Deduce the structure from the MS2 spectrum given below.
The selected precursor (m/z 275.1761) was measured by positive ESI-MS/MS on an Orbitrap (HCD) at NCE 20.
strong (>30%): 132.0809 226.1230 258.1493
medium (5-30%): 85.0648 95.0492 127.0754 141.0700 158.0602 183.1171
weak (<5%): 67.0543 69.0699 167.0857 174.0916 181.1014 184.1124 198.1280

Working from [M+H]+: M = 275.1761 - 1.0073 = 274.1688 Da.
Against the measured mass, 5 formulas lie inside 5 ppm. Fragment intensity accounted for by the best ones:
C9H22N8S 0.0 ppm, 23%
C13H23FN2O3 -1.6 ppm, 8%
C16H22N2O2 +2.5 ppm, 74%
C14H27O3P -3.5 ppm, 8%
C15H27ClO2 -4.1 ppm, 6%
m/z 158.0602 unexplained by C9H22N8S; explained by C16H22N2O2 as C10H8NO+.
Of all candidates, C16H22N2O2 explains the product ions best (+2.5 ppm, RDBE 7).
Fragment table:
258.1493 C16H20NO2+, loss of ammonia (H3N)
226.1230 C15H16NO+, loss of CH7NO
158.0602 C10H8NO+, loss of C6H15NO
132.0809 C9H10N+, loss of C7H13NO2
127.0754 C7H11O2+, loss of C9H12N2
95.0492 C6H7O+, loss of C10H16N2O
85.0648 C5H9O+, loss of C11H14N2O
The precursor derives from N-[(1R,2R)-1-amino-2,3-dihydro-1H-inden-2-yl]-2-(1-methoxycyclobutyl)acetamide (C16H22N2O2), SMILES COC1(CC(=O)NC2Cc3ccccc3C2N)CCC1.
